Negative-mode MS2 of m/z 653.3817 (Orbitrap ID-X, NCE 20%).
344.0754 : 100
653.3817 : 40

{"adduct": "[M+Cl]-", "neutral_mass": "618.4132", "formula": "C36H58O8", "precursor_ion": "C36H58ClO8-"}
